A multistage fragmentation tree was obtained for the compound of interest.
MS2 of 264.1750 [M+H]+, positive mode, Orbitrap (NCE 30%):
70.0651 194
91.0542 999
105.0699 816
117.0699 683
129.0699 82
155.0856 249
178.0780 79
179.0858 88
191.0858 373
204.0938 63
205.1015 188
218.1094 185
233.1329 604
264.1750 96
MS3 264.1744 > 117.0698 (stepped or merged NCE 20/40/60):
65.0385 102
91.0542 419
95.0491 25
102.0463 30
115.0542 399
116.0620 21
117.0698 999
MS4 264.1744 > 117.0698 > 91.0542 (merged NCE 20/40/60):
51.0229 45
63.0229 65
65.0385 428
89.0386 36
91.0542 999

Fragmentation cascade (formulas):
C19H22N+ -(C10H13N)-> C9H9+ -(C2H2)-> C7H7+
Formula: C19H21N
Name: nortriptyline
Smiles: CNCCC=C1c2ccccc2CCc2ccccc21
